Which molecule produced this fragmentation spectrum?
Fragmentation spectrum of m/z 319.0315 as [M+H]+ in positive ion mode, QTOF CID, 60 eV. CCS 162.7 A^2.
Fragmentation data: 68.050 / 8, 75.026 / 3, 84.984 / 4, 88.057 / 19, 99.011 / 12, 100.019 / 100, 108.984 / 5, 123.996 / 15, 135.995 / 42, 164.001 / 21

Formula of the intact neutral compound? C12H12ClFN2O3S. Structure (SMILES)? N#Cc1ccc(S(=O)(=O)N2CC(F)CC2CO)c(Cl)c1. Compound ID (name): 3-chloro-4-{[(2S,4S)-4-fluoro-2-(hydroxymethyl)pyrrolidin-1-yl]sulfonyl}benzonitrile.
